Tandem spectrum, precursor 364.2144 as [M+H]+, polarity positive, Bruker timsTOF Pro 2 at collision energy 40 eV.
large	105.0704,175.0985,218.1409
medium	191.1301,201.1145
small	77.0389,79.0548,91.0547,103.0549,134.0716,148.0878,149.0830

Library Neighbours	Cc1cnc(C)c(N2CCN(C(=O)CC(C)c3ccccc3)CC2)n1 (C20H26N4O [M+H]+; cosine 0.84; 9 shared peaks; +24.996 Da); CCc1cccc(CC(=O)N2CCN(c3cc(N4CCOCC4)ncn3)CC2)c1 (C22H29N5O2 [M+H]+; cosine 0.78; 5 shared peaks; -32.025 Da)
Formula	C21H25N5O
Fragments	218.1409 C11H16N5+, 175.0985 C9H11N4+, 105.0704 C8H9+
Name	5,6-dimethyl-3-[4-(3-phenylbutanoyl)piperazin-1-yl]pyridazine-4-carbonitrile
Smiles	Cc1nnc(N2CCN(C(=O)CC(C)c3ccccc3)CC2)c(C#N)c1C
